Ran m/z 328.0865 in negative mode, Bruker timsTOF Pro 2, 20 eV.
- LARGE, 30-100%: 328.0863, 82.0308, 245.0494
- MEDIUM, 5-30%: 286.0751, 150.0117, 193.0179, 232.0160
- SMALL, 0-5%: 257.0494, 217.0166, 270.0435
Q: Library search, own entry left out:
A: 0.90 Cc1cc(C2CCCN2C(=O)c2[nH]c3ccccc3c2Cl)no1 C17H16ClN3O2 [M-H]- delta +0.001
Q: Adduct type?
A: [M-H]-
Q: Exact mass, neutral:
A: 329.0931
Q: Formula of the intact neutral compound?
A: C17H16ClN3O2
Q: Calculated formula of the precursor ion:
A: C17H15ClN3O2-
Q: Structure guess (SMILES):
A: Cc1cc(C2CCCN2C(=O)c2cc3cc(Cl)ccc3[nH]2)no1
